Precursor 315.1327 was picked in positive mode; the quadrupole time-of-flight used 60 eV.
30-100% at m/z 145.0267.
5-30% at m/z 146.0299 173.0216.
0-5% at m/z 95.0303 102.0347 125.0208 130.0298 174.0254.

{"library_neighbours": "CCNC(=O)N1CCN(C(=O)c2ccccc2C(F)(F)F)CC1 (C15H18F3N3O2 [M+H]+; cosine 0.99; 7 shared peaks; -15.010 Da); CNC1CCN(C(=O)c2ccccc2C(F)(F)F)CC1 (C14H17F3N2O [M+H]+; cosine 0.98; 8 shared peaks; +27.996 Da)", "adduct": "[M+H]+", "candidate_formulas": "C16H21F2O2P (+2.2 ppm), C11H23ClN2O6 (+3.1 ppm), C15H17F3N2O2 (+3.9 ppm), C8H14F4N8O (+8.8 ppm); 48 CHNOPSFCl formulas within 10 ppm", "formula": "C15H17F3N2O2", "smiles": "C(=O)(c1ccccc1C(F)(F)F)N1CCC(CC(N)=O)CC1"}
